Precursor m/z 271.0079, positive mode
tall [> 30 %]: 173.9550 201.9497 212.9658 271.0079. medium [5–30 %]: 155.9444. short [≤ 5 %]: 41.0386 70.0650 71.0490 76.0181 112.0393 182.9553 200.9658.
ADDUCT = [M+H]+
FORMULA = C10H11BrN2O2
GROUPS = amide; alcohol; pyridine; aryl bromide
SMILES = O=C(c1ccc(Br)cn1)N1CC(CO)C1
INSTRUMENT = Orbitrap ID-X
COLLISION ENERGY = NCE 20/30/60 merged
